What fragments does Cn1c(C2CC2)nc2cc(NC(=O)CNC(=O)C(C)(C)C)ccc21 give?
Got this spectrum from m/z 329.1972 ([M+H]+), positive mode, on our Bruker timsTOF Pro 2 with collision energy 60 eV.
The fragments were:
<pre>
(145.074,14);
(146.072,21) = C8H8N3+;
(147.080,59);
(157.076,21) = C10H9N2+;
(158.074,16) = C9H8N3+;
(159.079,24);
(160.090,17) = C9H10N3+;
(170.083,12) = C11H10N2+;
(171.091,33) = C11H11N2+;
(172.090,83);
(173.095,69);
(185.095,17);
(187.111,28);
(188.119,100) = C11H14N3+;
(200.119,69) = C12H14N3+;
(214.098,56) = C12H12N3O+
</pre>
